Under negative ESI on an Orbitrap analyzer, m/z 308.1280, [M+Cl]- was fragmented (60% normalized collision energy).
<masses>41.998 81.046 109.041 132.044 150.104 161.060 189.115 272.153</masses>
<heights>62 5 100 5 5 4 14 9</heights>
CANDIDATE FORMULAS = C14H27NS2 (+0.4 ppm), C14H19N5O (-1.3 ppm), C9H19F4N5 (+3.4 ppm); 5 CHNOPSFCl formulas within 5 ppm
FORMULA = C14H19N5O
FRAGMENTS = 150.104 C8H12N3-; 109.041 C5H5N2O-; 81.046 C4H5N2-; 41.998 CNO-
SMILES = Cc1cc(=O)[nH]c(CNc2cc(CC(C)C)ncn2)n1
